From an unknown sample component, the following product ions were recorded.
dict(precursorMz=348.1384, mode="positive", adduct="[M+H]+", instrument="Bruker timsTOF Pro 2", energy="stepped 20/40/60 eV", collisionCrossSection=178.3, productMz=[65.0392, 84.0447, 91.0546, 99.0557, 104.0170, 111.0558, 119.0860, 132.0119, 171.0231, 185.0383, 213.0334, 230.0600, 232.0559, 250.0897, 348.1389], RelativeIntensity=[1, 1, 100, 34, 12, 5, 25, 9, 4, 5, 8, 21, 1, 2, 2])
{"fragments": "119.0860 C9H11+; 99.0557 C4H7N2O+; 91.0546 C7H7+", "formula": "C17H21N3O3S", "groups": "amide, thioether, benzene ring", "smiles": "CCC(NC(=O)CSCC(=O)Nc1cc(C)on1)c1ccccc1"}
